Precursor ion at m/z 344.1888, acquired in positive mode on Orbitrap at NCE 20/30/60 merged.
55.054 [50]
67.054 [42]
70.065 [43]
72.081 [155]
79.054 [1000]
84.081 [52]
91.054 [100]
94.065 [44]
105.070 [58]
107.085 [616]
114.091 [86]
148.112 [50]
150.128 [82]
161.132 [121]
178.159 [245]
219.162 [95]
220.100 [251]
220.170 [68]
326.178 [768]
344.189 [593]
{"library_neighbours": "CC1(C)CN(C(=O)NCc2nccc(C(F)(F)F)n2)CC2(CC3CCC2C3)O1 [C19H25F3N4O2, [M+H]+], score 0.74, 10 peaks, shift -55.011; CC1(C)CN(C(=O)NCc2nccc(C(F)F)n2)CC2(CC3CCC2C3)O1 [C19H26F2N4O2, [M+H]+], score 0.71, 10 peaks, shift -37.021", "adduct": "[M+H]+", "formula": "C17H29NO4S", "rdbe": "4", "smiles": "C(C)(C)S(=O)(=O)CC(=O)N1CC(C)(C)OC2(CC3CCC2C3)C1"}
